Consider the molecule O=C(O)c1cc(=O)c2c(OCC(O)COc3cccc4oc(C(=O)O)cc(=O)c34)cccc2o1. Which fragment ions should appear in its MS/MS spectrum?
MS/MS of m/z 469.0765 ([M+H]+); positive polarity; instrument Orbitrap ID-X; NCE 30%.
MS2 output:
idx m/z intensidade atribuição
1 57.033 93 C3H5O+
2 207.029 1000 C10H7O5+
3 217.049 34 C12H9O4+
4 233.044 64 C12H9O5+
5 245.044 846 C13H9O5+
6 263.055 308 C13H11O6+
